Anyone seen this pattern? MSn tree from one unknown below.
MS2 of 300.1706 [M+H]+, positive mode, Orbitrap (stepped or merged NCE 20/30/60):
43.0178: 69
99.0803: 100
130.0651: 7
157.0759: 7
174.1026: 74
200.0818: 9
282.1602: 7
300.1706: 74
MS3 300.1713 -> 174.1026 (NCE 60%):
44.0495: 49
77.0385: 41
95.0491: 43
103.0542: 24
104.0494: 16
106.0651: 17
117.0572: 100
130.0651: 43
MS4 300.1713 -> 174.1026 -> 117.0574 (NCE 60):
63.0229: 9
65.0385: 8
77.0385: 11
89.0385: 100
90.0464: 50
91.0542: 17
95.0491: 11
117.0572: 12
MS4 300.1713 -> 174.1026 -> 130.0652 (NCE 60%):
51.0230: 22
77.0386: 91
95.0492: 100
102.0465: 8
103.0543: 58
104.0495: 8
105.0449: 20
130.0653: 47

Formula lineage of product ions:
C17H22N3O2+ -(C7H10O2)-> C10H12N3+ -(CH4N2)-> C9H8N+
Suggest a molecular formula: C17H21N3O2
Predicted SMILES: Cc1cn(-c2ccccc2)nc1NC(=O)C1OC(C)CC1C
